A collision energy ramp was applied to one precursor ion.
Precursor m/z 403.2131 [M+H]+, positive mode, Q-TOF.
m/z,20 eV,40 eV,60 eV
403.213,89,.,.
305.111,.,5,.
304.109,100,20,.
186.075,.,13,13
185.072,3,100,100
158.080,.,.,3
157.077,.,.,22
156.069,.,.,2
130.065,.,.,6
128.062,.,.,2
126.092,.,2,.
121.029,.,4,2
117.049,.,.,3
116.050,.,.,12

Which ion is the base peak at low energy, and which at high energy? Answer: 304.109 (C18H14N3O2+) and 185.072 (C11H9N2O+), respectively.
{"fragments": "304.109 C18H14N3O2+; 185.072 C11H9N2O+; 157.077 C10H9N2+; 116.050 C8H6N+", "formula": "C24H26N4O2", "smiles": "Cc1ccn(-c2ccc(C(=O)Nc3ccc(C(=O)N4CCC(C)CC4)cc3)cc2)n1", "name": "4-(3-methyl-1H-pyrazol-1-yl)-N-[4-(4-methylpiperidine-1-carbonyl)phenyl]benzamide"}
